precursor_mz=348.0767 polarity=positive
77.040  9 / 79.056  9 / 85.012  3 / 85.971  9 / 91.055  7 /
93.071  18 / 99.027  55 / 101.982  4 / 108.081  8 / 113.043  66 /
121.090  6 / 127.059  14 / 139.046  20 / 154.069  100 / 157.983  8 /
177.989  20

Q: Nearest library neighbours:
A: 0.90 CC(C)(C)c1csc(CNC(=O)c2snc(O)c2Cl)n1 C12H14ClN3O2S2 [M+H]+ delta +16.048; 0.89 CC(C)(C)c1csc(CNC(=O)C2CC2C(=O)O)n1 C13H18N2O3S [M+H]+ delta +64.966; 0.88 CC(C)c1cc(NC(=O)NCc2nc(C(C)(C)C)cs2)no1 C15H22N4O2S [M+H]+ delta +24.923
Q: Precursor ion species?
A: [M+H]+
Q: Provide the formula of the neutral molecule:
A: C12H15F2N5OS2
Q: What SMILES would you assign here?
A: CC(C)(C)c1csc(CNC(=O)Nc2nnc(C(F)F)s2)n1
Q: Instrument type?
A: Bruker timsTOF Pro 2
Q: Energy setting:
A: 60 eV
Q: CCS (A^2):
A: 176.9
